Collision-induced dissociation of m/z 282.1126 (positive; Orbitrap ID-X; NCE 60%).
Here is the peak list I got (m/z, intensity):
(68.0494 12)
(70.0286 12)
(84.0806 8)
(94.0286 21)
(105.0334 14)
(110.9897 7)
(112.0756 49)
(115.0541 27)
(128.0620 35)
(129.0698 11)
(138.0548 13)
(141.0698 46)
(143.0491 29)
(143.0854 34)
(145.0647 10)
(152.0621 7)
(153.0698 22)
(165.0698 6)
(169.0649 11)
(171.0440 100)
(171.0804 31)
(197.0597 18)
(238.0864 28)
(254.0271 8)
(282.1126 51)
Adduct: [M+H]+
Formula: C17H15NO3
Smiles: O=c1cc(N2CCOCC2)oc2c1ccc1ccccc12
